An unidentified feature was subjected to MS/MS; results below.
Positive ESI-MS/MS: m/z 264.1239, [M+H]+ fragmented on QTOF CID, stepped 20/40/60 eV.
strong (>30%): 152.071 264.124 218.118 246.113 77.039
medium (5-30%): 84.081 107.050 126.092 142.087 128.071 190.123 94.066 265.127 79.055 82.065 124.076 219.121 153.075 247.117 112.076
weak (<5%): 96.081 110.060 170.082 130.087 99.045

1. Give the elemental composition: C14H17NO4
2. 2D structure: O=C(O)C1CCCN(C(=O)COc2ccccc2)C1
